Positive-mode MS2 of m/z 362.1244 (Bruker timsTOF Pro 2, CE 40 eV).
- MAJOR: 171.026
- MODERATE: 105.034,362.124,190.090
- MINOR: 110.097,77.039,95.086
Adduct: [M+H]+
Precursor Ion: C16H22F2NO4S+
Formula: C16H21F2NO4S
Groups: tertiary amine, benzene ring, piperidine
Smiles: CS(=O)(=O)CCC1CCCCN1Cc1cccc2c1OC(F)(F)O2
